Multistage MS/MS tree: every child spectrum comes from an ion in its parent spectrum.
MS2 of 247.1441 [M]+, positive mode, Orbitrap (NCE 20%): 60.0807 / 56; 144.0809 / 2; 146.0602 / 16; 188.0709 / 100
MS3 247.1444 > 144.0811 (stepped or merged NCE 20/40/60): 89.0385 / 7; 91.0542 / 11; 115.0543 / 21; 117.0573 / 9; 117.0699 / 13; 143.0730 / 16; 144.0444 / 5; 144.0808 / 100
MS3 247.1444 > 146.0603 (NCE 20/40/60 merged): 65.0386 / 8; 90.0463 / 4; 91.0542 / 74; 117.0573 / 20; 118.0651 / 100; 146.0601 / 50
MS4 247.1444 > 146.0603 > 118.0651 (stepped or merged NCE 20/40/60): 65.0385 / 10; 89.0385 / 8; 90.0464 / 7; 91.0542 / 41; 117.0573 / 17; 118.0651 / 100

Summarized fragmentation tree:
C14H19N2O2+ -(C4H9NO2)-> C10H10N+
1. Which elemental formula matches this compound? C14H19N2O2+
2. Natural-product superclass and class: Alkaloids > Tryptophan alkaloids > Simple indole alkaloids
3. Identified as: Hypaphorine
4. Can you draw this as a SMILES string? C[N+](C)(C)C(Cc1c[nH]c2ccccc12)C(=O)O
